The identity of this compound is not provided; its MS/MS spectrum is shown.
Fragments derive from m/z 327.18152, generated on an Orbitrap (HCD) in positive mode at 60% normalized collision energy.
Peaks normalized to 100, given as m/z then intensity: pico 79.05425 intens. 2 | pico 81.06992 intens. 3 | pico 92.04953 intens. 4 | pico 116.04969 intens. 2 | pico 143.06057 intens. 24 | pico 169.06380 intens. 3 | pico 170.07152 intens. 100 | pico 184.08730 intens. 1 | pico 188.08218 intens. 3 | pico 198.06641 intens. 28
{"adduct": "[M+H]+", "neutral_mass": "326.1743", "fragments": "198.06641 C11H8N3O+; 170.07152 C10H8N3+; 143.06057 C9H7N2+", "formula": "C18H22N4O2", "rdbe": "10", "groups": "amide, methoxy, aniline nitrogen, benzene ring, piperidine", "smiles": "C1CN(C(=O)c2cccc(Nc3cnccn3)c2)CCC1(C)OC"}
